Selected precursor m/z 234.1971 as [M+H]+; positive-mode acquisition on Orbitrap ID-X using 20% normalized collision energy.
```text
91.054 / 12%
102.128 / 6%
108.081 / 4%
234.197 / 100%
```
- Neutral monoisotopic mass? 233.1892
- Proposed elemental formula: C14H23N3
- Which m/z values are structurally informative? 91.054 = benzyl/tropylium
- Please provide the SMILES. CCCCCCNC(N)=NCc1ccccc1
- Name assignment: 1-Benzyl-3-hexylguanidine
